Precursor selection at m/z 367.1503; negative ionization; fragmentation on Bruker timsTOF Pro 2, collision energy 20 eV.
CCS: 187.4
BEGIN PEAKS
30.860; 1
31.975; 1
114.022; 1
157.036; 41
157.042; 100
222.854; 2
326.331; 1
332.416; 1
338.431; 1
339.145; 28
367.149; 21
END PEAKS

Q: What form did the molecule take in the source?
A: [M-H]-
Q: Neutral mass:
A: 368.1572
Q: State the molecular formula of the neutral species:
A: C16H19F3N6O
Q: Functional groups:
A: amide; tertiary amine; benzene ring; piperazine; trifluoromethyl
Q: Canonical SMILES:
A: C1C(C)N(CC(F)(F)F)CCN1C(=O)Cc1ccc(-n2cnnn2)cc1
